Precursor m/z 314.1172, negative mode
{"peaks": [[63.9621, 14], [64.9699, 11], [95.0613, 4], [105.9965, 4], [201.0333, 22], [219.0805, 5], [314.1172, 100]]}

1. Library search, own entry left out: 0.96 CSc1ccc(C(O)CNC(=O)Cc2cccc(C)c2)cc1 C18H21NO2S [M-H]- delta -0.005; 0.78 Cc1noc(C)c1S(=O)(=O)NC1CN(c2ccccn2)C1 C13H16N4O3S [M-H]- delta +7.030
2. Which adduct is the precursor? [M-H]-
3. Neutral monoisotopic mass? 315.1253
4. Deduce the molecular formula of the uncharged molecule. C13H21N3O4S
5. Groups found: tertiary amine, sulfonamide
6. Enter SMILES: Cc1noc(C)c1S(=O)(=O)NC1CN(C2CCOCC2)C1
7. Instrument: Orbitrap ID-X, MSn scans merged into one pseudo-MS2
8. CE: NCE 20/40/45/60 merged
